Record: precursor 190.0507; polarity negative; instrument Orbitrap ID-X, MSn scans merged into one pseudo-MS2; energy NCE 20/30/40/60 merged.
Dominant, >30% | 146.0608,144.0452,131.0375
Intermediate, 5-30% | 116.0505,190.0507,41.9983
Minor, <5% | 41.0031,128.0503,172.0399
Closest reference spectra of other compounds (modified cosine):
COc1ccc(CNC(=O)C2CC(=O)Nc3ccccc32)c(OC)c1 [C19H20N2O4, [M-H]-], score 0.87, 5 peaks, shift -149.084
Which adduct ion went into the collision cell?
[M-H]-
Monoisotopic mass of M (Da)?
191.0582
Formula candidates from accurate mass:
C8H11F2NS (-0.3 ppm), C10H9NO3 (-1.4 ppm), C5H10ClN5O (+3.1 ppm)
Formula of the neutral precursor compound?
C10H9NO3
Fragment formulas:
146.0608 C9H8NO-, 144.0452 C9H6NO-, 131.0375 C8H5NO-, 116.0505 C8H6N-, 41.9983 CNO-
RDBE:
7
2D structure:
O=C(O)CC1C(=O)Nc2ccccc21
Name:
Oxindole-3-acetic acid
